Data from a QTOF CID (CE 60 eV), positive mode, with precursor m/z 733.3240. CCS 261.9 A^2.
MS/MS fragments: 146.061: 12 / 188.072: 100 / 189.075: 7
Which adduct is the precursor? [2M+H]+. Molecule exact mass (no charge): 366.1580. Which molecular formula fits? C21H22N2O4. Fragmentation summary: 188.072 C11H10NO2+; 146.061 C9H8NO+. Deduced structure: CC(=O)N1CCc2cc(C(=O)N(CCc3ccccc3)CC(=O)O)ccc21.
